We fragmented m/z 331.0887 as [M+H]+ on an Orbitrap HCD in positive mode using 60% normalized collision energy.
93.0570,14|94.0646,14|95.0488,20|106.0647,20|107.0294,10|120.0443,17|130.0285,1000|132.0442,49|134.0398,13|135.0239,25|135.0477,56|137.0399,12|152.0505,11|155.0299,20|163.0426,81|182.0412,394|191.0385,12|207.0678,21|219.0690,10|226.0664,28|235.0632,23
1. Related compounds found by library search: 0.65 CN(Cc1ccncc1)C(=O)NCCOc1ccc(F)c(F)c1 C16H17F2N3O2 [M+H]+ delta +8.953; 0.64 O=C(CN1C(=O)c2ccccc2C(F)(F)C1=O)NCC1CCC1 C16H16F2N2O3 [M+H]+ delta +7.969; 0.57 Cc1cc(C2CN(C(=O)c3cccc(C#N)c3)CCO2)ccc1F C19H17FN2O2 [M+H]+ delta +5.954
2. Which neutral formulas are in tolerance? C17H12F2N2O3 (-0.5 ppm), C13H16F5O2P (+1.9 ppm), C12H13ClF2N6O (+2.1 ppm), C12H10N8O4 (-3.3 ppm); 45 CHNOPSFCl formulas within 5 ppm
3. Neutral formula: C17H12F2N2O3
4. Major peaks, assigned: 182.0412 C9H6F2NO+, 163.0426 C9H6FNO+, 130.0285 C8H4NO+
5. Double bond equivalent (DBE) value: 12
6. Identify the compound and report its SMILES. O=C(CN1C(=O)c2ccccc2C(F)(F)C1=O)Nc1ccccc1
